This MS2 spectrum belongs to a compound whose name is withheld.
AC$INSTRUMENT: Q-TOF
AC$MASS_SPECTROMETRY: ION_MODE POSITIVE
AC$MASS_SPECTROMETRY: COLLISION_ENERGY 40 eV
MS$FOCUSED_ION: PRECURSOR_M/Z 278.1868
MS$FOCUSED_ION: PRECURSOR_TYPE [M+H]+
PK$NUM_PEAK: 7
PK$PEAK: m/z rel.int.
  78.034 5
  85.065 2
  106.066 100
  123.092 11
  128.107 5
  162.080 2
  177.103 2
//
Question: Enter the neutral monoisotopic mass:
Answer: 277.1790
Question: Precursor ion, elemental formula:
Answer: C15H24N3O2+
Question: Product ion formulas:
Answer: 123.092 C7H11N2+, 106.066 C7H8N+, 78.034 C5H4N+
Question: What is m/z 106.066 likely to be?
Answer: C7H8N+
Question: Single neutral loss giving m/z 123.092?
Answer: C8H13NO2
Question: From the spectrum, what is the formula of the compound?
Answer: C15H23N3O2
Question: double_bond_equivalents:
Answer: 6
Question: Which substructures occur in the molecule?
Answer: amide, pyridine
Question: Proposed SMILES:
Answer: C(C)(C)(C)C(=O)NC(C)C(=O)NC(C)c1ccccn1
